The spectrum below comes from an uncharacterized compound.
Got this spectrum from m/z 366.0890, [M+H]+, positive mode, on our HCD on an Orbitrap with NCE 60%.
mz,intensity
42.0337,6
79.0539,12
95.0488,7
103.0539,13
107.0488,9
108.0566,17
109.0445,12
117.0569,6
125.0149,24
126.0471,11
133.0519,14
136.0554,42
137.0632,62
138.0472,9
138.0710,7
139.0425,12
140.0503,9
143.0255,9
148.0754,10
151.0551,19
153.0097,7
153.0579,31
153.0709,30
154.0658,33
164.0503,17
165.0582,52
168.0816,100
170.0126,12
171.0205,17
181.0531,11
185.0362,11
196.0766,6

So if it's [M+H]+, the molecule itself is 366.0890 - 1.0073 = 365.0817 Da.
63 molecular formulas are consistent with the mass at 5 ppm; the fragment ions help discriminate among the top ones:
C11H14ClF2N7O3 +0.7 ppm, 100%
C10H14F2N7O4P +1.2 ppm, 100%
C18H17ClFNO4 -3.5 ppm, 100%
Candidates C18H17ClFNO4 and C11H14ClF2N7O3 share identical fragment coverage; final call C18H17ClFNO4 (-3.5 ppm, RDBE 10).
Fragment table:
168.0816 C9H11FNO+, loss of C9H7ClO3
165.0582 C9H8FNO+, loss of C9H10ClO3
154.0658 C8H9FNO+, loss of C10H9ClO3
153.0579 C8H8FNO+, loss of C10H10ClO3
137.0632 C8H8FN+, loss of C10H10ClO4
136.0554 C8H7FN+, loss of C10H11ClO4
125.0149 C7H6Cl+, loss of C11H12FNO4; chlorobenzyl
Q: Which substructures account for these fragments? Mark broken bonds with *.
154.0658 *CN(*)c1ccc(OC)c(F)c1
153.0579 *CN(*)c1ccc(OC)c(F)c1
Everything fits COc1ccc(N2Cc3cc(Cl)cc(OC)c3OC(C)C2=O)cc1F, a C18H17ClFNO4 molecule.
